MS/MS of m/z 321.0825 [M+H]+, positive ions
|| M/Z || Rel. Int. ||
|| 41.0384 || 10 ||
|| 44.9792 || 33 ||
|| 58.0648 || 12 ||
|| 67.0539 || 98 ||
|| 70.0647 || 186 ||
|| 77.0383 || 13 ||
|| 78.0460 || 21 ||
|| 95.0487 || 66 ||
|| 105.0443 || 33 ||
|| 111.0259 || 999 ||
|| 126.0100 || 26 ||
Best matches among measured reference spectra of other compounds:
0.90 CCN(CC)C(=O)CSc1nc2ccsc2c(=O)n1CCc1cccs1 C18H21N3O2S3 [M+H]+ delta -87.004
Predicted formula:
C16H17ClN2OS
Q: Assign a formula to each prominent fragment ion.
111.0259 C6H7S+, 105.0443 C6H5N2+, 95.0487 C6H7O+, 70.0647 C4H8N+, 67.0539 C5H7+
Assigned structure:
c1ccc(NC(=O)N(CCc2cccs2)C2CC2)c(Cl)c1
MS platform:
Orbitrap ID-X
Energy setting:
NCE 60%
